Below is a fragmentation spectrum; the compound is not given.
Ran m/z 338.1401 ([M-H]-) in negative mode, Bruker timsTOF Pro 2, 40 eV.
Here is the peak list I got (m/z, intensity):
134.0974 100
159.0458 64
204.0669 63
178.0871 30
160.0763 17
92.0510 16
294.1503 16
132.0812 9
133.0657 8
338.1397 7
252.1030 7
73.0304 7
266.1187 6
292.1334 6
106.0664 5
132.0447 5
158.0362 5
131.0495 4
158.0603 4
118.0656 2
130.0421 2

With [M-H]- as the ion type, we get M = 338.1401 + 1.0073 = 339.1474.
Within 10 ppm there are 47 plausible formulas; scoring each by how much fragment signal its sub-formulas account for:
C20H21NO4 +0.9 ppm, 97%
C13H21N7O2S -1.1 ppm, 98%
C15H22ClN5O2 +3.5 ppm, 98%
C14H22N5O3P +4.0 ppm, 98%
Tie-break: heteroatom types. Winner C20H21NO4 (+0.9 ppm, RDBE 11); runner-up C13H21N7O2S needs more element kinds.
Here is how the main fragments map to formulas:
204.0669 C11H10NO3-, loss of C9H10O
178.0871 C10H12NO2-, loss of C10H8O2
160.0763 C10H10NO-, loss of C10H10O3
159.0458 C10H7O2-, loss of C10H13NO2
134.0974 C9H12N-, loss of C11H8O4
Q: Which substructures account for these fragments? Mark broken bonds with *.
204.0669 *C(=O)Nc1ccc(CC(C)C(=O)O)cc1
178.0871 *Nc1ccc(CC(C)C(=O)O)cc1
159.0458 *C(=O)Cc1ccc2c(c1)CCO2
134.0974 *Nc1ccc(CC(*)C)cc1
The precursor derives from 3-{4-[2-(2,3-dihydro-1-benzofuran-5-yl)acetamido]phenyl}-2-methylpropanoic acid (C20H21NO4), SMILES c1(NC(=O)Cc2ccc3c(c2)CCO3)ccc(CC(C)C(=O)O)cc1.
